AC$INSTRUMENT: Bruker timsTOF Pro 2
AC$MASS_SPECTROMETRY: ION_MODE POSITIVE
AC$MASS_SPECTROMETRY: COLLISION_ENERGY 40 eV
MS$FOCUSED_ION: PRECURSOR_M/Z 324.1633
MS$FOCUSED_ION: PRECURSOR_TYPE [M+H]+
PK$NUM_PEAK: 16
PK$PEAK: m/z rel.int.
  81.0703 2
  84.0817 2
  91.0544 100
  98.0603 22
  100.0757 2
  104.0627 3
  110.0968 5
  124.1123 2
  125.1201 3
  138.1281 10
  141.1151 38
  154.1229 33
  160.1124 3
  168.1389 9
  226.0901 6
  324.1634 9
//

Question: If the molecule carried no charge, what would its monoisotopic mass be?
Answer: 323.1555
Question: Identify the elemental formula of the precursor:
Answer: C17H26NO3S+
Question: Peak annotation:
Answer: 154.1229 C9H16NO+, 141.1151 C8H15NO+, 138.1281 C9H16N+, 98.0603 C5H8NO+, 91.0544 C7H7+
Question: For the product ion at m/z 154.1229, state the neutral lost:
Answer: C8H10O2S
Question: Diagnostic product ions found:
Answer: 91.0544 = benzyl/tropylium
Question: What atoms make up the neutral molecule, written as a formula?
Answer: C17H25NO3S
Question: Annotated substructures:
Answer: sulfone; tertiary amine; benzene ring; morpholine
Question: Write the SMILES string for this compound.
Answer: O=S(=O)(CCN1CCOC2CCCCC21)Cc1ccccc1
Question: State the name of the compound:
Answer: 4-(2-phenylmethanesulfonylethyl)-octahydro-2H-1,4-benzoxazine
